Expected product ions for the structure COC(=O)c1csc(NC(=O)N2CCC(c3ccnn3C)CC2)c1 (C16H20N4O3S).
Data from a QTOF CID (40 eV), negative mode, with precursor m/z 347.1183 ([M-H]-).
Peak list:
Dominant	95.992, 155.005, 347.119
Intermediate	114.986, 124.994, 138.973, 181.992, 255.125, 304.099
Minor	80.980, 81.046, 94.995, 111.986, 138.986, 166.968, 288.106
CCS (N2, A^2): 191.2
